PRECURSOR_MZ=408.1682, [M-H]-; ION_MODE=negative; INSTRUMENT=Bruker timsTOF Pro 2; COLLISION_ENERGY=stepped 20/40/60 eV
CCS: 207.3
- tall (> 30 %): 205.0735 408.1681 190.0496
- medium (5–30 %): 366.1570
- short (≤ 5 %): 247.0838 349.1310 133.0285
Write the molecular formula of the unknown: C21H23N5O4. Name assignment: N-{1,3-dimethyl-2,4-dioxo-1H,2H,3H,4H-pyrido[2,3-d]pyrimidin-6-yl}-3-acetamido-3-(4-methylphenyl)propanamide. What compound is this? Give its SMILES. CC(=O)NC(CC(=O)Nc1cnc2c(c1)c(=O)n(C)c(=O)n2C)c1ccc(C)cc1.
